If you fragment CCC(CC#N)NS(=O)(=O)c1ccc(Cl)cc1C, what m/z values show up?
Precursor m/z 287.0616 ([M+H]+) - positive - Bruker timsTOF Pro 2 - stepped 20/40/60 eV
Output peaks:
strong (above 30% of base peak): [125.016 [C7H6Cl+]]
medium (5-30%): [89.039 [C7H5+] / 188.978 [C7H6ClO2S+] / 98.999 / 90.047 [C7H6+]]
weak (below 5%): [143.027 / 113.015 [C6H6Cl+] / 153.026 / 122.039]
CCS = 223.9
